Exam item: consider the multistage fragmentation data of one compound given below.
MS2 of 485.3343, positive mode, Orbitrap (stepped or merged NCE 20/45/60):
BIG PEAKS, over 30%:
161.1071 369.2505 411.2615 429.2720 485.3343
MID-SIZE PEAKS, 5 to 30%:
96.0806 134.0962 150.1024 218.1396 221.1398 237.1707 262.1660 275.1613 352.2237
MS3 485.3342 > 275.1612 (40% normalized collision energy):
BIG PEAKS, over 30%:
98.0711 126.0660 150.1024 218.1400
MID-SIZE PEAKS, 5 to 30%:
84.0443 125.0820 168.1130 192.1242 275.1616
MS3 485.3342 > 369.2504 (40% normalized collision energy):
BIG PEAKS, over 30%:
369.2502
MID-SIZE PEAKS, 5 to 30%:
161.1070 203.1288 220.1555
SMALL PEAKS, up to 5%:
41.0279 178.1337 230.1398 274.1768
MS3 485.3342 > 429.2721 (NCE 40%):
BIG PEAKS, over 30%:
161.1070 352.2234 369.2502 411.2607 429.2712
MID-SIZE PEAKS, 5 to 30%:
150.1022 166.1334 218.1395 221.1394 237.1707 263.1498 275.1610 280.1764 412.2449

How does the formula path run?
C25H41N8O2+ -(C12H22N2O)-> C13H19N6O+
C25H41N8O2+ -(C6H12O2)-> C19H29N8+
C25H41N8O2+ -(C4H8)-> C21H33N8O2+
Which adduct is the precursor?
[M+H]+
Candidate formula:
C25H40N8O2
Write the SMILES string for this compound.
CC(=O)NC1CC(NC(C)(C)C)CCC1N1CCC(Nc2ncnc3cc(C(C)(C)C)nn23)C1=O
